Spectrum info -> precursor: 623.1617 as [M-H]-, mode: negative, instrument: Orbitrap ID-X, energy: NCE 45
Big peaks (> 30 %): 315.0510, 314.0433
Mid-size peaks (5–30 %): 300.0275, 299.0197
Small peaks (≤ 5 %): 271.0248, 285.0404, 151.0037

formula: C28H32O16
fragments: 315.0510 C16H11O7-; 314.0433 C16H10O7-; 300.0275 C15H8O7-; 299.0197 C15H7O7-; 271.0248 C14H7O6-
class: Flavonoid glycosides
np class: Shikimates and Phenylpropanoids > Flavonoids
smiles: COc1cc(-c2oc3cc(O)cc(O)c3c(=O)c2OC2OC(COC3OC(C)C(O)C(O)C3O)C(O)C(O)C2O)ccc1O
reported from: Calendula officinalis, Ginkgo biloba and others
